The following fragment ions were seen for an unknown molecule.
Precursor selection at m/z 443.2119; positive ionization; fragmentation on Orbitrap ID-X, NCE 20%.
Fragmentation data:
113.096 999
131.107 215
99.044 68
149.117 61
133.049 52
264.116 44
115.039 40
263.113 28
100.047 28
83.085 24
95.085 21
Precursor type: [M+H]+
Determine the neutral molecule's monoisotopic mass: 442.2050
The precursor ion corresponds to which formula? C18H35O12+
MS2 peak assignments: 149.117 C7H17O3+; 133.049 C5H9O4+; 131.107 C7H15O2+; 115.039 C5H7O3+; 113.096 C7H13O+; 99.044 C5H7O2+
Which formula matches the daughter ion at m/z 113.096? C7H13O+
Loss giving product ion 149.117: C11H18O9
So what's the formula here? C18H34O12
How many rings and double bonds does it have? 2
Which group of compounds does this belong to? Lipids and lipid-like molecules > Fatty Acyls > Fatty acyl glycosides
Notes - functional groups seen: alcohol, glycoside
SMILES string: C(CC(O)(CO)C(C)C)OC1OC(COC2OCC(O)(CO)C2O)C(O)C(O)C1O
